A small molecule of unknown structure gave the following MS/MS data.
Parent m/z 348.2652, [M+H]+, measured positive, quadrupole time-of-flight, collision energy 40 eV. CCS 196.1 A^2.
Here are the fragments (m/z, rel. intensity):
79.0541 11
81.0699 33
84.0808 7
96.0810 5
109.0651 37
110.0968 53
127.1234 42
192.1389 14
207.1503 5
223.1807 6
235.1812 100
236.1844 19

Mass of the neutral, [M+H]+ basis: 348.2652 - 1.0073 = 347.2579 Da
Accurate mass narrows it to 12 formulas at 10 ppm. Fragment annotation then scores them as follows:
C13H33N9S -0.1 ppm, 46%
C20H33N3O2 +1.9 ppm, 94%
C15H34ClN7 +4.3 ppm, 78%
C13H30FN9O +6.3 ppm, 89%
C16H29N9 +9.6 ppm, 46%
Consensus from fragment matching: C20H33N3O2 (+1.9 ppm error, RDBE 6).
Explained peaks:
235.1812 C14H23N2O+, loss of C6H11NO
192.1389 C12H18NO+, loss of C8H16N2O
127.1234 C7H15N2+, loss of C13H19NO2
110.0968 C7H12N+, loss of C13H22N2O2
109.0651 C7H9O+, loss of C13H25N3O
81.0699 C6H9+, loss of C14H25N3O2
79.0541 C6H7+, loss of C14H27N3O2
Observed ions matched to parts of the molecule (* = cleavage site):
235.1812 *CN1CCC(CNC(=O)C2CC23CCC3)CC1
127.1234 *CN1CCC(CN*)CC1
110.0968 *CC1CCN(C*)CC1
109.0651 *C(=O)C1CC12CCC2
Answer: C20H33N3O2, CN(CC1CC1)C(=O)CN1CCC(CNC(=O)C2CC23CCC3)CC1
